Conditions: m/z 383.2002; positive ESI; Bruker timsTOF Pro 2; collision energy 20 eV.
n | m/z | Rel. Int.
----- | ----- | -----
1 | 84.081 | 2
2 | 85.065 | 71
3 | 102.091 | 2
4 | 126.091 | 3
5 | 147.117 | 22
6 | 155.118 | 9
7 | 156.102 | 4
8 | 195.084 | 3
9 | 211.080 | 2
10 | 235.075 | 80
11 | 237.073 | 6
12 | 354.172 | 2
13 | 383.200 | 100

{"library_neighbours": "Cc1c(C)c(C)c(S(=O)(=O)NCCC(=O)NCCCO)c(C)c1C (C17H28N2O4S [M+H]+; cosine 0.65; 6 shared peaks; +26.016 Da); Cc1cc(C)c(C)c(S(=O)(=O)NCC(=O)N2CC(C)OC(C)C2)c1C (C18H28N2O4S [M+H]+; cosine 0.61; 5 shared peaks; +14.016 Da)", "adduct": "[M+H]+", "candidate_formulas": "C19H27F5O2 (-0.5 ppm), C19H30N2O4S (+0.8 ppm), C21H31ClO4 (+4.8 ppm); 67 CHNOPSFCl formulas within 10 ppm", "formula": "C19H30N2O4S", "fragments": "156.102 C8H14NO2+; 155.118 C8H15N2O+; 147.117 C11H15+; 126.091 C7H12NO+; 85.065 C5H9O+", "groups": "amide, sulfonamide, benzene ring", "smiles": "Cc1c(C)c(C)c(S(=O)(=O)NCCC(=O)NC2CCOC2C)c(C)c1C"}
